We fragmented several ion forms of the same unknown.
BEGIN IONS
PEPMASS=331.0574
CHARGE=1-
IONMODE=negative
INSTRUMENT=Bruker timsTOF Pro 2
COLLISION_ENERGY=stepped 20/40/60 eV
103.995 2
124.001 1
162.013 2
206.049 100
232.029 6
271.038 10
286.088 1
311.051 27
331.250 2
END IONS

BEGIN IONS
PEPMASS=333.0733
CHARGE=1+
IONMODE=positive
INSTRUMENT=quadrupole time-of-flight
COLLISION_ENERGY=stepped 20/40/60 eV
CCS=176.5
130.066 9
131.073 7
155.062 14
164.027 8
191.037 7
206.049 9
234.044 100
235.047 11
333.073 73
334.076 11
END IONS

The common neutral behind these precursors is 332.0647 from 331.0574 as [M-H]-; 332.0660 from 333.0733 as [M+H]+.
Give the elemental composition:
C13H12ClF3N4O
Interpreted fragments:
from the [M-H]- precursor, 311.051 C13H10ClF2N4O-, 271.038 C13H8ClN4O-, 232.029 C11H7ClN3O-, 206.049 C10H9ClN3-
Structure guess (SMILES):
Cc1cn(-c2ccc(Cl)cc2)nc1NC(=O)NCC(F)(F)F
